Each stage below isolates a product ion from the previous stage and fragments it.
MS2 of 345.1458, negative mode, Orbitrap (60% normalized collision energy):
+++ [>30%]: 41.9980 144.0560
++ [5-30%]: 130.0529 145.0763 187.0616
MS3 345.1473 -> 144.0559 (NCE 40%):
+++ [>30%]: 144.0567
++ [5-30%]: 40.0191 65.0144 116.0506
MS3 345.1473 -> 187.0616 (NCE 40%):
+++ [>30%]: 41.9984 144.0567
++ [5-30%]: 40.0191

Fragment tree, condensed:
C19H17N6O- -(C11H11N3O)-> C8H6N3-
C19H17N6O- -(C10H10N2)-> C9H7N4O-
ADDUCT: [M-H]-
FORMULA: C19H18N6O
SMILES: Cn1c(CCNC(=O)c2cc(-c3ccccn3)n[nH]2)nc2ccccc21
